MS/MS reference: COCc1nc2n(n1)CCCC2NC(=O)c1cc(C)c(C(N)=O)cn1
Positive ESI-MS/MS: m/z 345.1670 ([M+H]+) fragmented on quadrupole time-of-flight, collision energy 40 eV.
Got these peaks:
150.0911, 100
135.0574, 29
295.1314, 23
166.0987, 20
134.0725, 18
110.0722, 16
296.1185, 14
313.1421, 14
136.0880, 10
163.0512, 9
254.1046, 8
268.1202, 8
177.0784, 6
92.0500, 6
255.1124, 5
153.0670, 3
